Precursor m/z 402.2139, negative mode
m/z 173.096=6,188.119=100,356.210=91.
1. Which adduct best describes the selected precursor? [M+HCOO]-
2. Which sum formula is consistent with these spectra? C19H27N5O2
3. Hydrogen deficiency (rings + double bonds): 9
4. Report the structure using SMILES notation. Cc1nc2c(c(C)nn2C)c(C)c1CC(=O)NC(C)CN1CCCC1=O
5. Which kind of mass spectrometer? Bruker timsTOF Pro 2
6. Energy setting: 20/40/60 eV combined
7. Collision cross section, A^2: 202.5
